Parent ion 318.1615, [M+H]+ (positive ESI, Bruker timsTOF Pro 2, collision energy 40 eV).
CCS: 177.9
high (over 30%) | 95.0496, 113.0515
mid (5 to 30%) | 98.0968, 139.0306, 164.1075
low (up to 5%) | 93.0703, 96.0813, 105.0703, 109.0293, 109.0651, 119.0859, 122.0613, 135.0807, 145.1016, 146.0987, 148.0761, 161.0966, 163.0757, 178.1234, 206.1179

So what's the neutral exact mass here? 317.1540. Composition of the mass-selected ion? C17H21FN3O2+. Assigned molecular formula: C17H20FN3O2. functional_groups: urea; pyridine; piperidine; furan; aryl fluoride. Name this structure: N-(3-fluoropyridin-4-yl)-4-methyl-2-(5-methylfuran-2-yl)piperidine-1-carboxamide. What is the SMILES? c1(C)ccc(C2CC(C)CCN2C(=O)Nc2ccncc2F)o1.
